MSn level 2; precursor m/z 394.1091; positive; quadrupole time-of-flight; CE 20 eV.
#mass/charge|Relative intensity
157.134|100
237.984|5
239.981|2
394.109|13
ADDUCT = [M+H]+
NEUTRAL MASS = 393.1026
CANDIDATE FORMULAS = C17H20ClN5O2S (-2.0 ppm), C20H21F2NOS2 (-3.7 ppm), C11H15F3N9O2P (-5.1 ppm), C15H17Cl2N9 (+8.7 ppm); 151 CHNOPSFCl formulas within 10 ppm
FORMULA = C17H20ClN5O2S
FRAGMENTS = 237.984 C9H5ClN3OS+; 157.134 C8H17N2O+
GROUPS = tertiary amine, urea, benzene ring, piperidine, morpholine, aryl chloride
SMILES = Clc1cccc(-c2nnc(NC(=O)N3CCC4OCCN(C)C4C3)s2)c1
NAME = N-[5-(3-chlorophenyl)-1,3,4-thiadiazol-2-yl]-4-methyl-octahydro-2H-pyrido[4,3-b][1,4]oxazine-6-carboxamide
